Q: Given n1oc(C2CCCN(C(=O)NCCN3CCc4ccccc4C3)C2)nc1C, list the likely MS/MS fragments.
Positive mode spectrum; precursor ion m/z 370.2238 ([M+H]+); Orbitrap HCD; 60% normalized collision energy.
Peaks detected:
abundant: 88.0389 / 99.0549 [C4H7N2O+] | less abundant: 56.0492 [C3H6N+] / 71.0601 [C3H7N2+] / 94.0648 [C6H8N+] / 119.0852 [C9H11+] / 181.0971 / 203.1177 [C12H15N2O+]
